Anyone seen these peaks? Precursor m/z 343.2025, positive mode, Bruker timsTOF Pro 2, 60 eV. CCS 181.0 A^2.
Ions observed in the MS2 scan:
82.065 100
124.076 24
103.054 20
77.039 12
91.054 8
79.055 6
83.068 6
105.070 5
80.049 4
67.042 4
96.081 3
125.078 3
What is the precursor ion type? [M+H]+. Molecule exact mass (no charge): 342.1943. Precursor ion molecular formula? C20H27N2O3+. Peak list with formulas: 124.076 C7H10NO+, 103.054 C8H7+, 91.054 C7H7+, 82.065 C5H8N+, 77.039 C6H5+. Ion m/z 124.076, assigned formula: C7H10NO+. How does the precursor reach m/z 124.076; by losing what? C13H17NO2. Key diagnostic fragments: 91.054 = benzyl/tropylium; 77.039 = phenyl. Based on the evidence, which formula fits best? C20H26N2O3. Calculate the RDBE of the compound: 9. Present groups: amide, benzene ring, morpholine. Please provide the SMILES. C1C(C)OCC(c2ccccc2)N1C(=O)CC(C)c1c(C)noc1C. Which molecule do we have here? 3-(3,5-dimethyl-1,2-oxazol-4-yl)-1-(2-methyl-5-phenylmorpholin-4-yl)butan-1-one.
